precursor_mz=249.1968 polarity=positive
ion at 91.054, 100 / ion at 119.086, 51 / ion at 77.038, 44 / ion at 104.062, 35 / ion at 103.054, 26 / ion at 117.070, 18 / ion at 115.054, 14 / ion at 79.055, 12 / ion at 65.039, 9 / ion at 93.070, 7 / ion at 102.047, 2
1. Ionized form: [M+H]+
2. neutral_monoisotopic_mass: 248.1889
3. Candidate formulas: C12H25FN2O2 (-1.9 ppm), C15H24N2O (+2.7 ppm), C13H29O2P (-4.0 ppm), C14H29ClO (-4.7 ppm), C8H21FN8 (+8.9 ppm)
4. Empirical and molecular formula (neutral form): C15H24N2O
5. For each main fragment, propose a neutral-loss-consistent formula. 119.086 C9H11+; 91.054 C7H7+; 77.038 C6H5+
6. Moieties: amide; secondary amine; benzene ring
7. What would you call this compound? 2-{[(3,4-dimethylphenyl)methyl]amino}-2,3-dimethylbutanamide
8. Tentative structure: Cc1cc(CNC(C)(C(N)=O)C(C)C)ccc1C
9. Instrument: Bruker timsTOF Pro 2
10. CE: 60 eV
11. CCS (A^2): 163.4
